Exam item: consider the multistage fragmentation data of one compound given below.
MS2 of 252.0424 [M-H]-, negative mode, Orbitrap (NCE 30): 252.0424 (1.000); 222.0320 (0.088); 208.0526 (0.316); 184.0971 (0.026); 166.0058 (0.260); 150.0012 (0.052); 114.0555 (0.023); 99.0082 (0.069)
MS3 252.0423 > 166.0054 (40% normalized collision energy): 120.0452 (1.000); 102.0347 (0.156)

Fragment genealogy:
C12H11ClNO3- -(C4H6O2)-> C8H5ClNO-
From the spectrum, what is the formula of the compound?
C12H12ClNO3
Any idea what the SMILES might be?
O=C(O)C1CC(=O)N(Cc2ccccc2Cl)C1
